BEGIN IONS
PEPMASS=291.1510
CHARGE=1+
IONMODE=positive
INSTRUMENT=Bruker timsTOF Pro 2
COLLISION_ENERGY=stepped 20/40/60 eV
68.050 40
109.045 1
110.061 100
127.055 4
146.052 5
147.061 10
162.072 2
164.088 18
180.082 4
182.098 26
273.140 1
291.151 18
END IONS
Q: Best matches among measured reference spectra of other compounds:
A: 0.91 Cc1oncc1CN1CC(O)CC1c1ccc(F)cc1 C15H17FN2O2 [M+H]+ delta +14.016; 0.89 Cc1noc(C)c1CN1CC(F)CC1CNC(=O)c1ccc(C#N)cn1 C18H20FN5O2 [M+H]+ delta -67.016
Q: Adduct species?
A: [M+H]+
Q: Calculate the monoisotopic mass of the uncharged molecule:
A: 290.1431
Q: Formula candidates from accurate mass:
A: C9H19FN8S (-0.1 ppm), C18H23ClO (-0.1 ppm), C8H21ClF2N6O (+1.3 ppm), C16H19FN2O2 (+2.3 ppm), C11H20ClFN6 (+5.2 ppm); 19 CHNOPSFCl formulas within 10 ppm
Q: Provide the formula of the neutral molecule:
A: C16H19FN2O2
Q: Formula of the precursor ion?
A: C16H20FN2O2+
Q: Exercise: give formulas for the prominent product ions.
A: 182.098 C10H13FNO+; 164.088 C10H11FN+; 147.061 C10H8F+; 110.061 C6H8NO+; 68.050 C4H6N+
Q: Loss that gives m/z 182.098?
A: C6H7NO
Q: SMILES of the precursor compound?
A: n1oc(C)c(CN2CC(O)CC2c2ccc(F)cc2)c1C
Q: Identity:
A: 1-[(3,5-dimethyl-1,2-oxazol-4-yl)methyl]-5-(4-fluorophenyl)pyrrolidin-3-ol
